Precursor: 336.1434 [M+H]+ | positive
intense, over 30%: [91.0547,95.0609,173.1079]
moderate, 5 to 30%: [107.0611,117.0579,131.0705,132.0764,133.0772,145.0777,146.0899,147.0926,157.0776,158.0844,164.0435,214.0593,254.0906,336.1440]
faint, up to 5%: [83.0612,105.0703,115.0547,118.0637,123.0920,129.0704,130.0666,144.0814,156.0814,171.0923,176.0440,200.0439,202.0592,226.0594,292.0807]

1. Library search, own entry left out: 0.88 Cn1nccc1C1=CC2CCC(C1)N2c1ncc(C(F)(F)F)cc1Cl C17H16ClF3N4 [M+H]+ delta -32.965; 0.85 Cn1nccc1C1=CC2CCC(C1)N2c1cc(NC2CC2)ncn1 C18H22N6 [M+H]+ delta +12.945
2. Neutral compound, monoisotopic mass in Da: 335.1358
3. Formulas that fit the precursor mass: C16H16F3N5 (+1.0 ppm), C12H21F4NO5 (+1.6 ppm), C13H17N7O4 (+5.7 ppm), C12H22ClF4N3O (-7.8 ppm), C16H21F4NS (+9.1 ppm); 52 CHNOPSFCl formulas within 10 ppm
4. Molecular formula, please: C16H16F3N5
5. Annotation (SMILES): c1cnn(C)c1C1=CC2CCC(C1)N2c1ccc(C(F)(F)F)nn1
6. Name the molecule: 3-(1-methyl-1H-pyrazol-5-yl)-8-[6-(trifluoromethyl)pyridazin-3-yl]-8-azabicyclo[3.2.1]oct-2-ene
7. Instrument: Bruker timsTOF Pro 2
8. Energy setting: 40 eV
9. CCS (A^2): 177.1
